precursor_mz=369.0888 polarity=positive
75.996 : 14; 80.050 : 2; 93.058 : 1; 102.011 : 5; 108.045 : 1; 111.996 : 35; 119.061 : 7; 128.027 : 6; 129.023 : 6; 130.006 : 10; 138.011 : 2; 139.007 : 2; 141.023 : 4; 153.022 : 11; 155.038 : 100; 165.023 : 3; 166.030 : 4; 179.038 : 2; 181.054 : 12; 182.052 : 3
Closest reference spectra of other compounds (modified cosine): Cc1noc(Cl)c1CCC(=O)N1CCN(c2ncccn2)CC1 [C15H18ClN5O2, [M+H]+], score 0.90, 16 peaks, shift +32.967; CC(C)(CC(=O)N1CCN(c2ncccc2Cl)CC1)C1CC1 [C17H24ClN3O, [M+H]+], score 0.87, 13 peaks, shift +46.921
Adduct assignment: [M+H]+
Which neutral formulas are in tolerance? C16H18Cl2N4O2 (+2.3 ppm), C15H18ClN4O3P (+2.8 ppm), C9H23Cl2FN6S2 (+7.8 ppm); 159 CHNOPSFCl formulas within 10 ppm
Which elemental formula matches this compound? C16H18Cl2N4O2
Exercise: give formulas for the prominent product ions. 181.054 C9H10ClN2+, 153.022 C7H6ClN2+, 130.006 C5H5ClNO+, 111.996 C5H3ClN+, 75.996 C2H3ClN+
How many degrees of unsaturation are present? 9
Give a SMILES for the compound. C1CN(c2ccc(Cl)cn2)CCN1C(=O)CCc1c(C)noc1Cl
Instrument: Bruker timsTOF Pro 2
CE: 60 eV
CCS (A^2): 172.9
